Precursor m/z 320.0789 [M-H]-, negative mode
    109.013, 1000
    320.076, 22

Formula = C16H19NO2S2
Rdbe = 8
Smiles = Cc1ccc(S(=O)(=O)NCCSc2ccccc2)c(C)c1
Instrument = Bruker timsTOF Pro 2
Collision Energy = 20 eV
Ccs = 175.2
